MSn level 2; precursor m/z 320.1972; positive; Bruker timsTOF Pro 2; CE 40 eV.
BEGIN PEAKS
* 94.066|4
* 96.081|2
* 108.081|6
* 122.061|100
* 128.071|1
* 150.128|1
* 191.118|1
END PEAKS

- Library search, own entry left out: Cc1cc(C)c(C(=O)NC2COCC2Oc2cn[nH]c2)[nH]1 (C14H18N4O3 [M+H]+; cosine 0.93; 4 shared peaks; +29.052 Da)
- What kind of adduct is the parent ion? [M+H]+
- Formula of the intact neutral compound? C17H25N3O3
- Can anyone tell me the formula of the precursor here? C17H26N3O3+
- Fragment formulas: 122.061 C7H8NO+; 108.081 C7H10N+; 94.066 C6H8N+
- Report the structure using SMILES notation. Cc1ccc(C(=O)NC2CC(N(CC(=O)O)CC3CC3)C2)n1C
